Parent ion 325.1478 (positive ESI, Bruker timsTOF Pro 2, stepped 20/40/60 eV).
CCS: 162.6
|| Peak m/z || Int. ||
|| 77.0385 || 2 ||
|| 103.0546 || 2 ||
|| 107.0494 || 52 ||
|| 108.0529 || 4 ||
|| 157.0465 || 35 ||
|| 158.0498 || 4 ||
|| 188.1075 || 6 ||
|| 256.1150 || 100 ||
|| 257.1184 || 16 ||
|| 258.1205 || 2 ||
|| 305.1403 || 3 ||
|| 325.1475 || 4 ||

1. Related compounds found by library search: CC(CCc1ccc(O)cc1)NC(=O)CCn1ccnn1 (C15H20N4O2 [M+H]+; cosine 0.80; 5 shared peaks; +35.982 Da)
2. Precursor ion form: [M+H]+
3. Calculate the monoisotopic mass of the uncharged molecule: 324.1398
4. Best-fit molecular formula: C15H18F2N4O2
5. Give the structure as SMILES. CC(Cn1cncn1)NC(=O)CCc1ccc(OC(F)F)cc1
